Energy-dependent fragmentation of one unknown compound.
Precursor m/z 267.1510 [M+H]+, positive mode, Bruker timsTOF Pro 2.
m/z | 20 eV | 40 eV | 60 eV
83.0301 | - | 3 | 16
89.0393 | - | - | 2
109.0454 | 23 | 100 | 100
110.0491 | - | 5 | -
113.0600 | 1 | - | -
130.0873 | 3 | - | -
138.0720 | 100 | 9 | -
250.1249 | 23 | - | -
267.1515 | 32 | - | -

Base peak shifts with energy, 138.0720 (C8H9FN+) first, then 109.0454 (C7H6F+) at the top of the ramp.
{"fragments": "250.1249 C14H17FNO2+, 138.0720 C8H9FN+, 109.0454 C7H6F+", "formula": "C14H19FN2O2", "smiles": "NC(=O)C1(CNCc2cccc(F)c2)CCOCC1"}
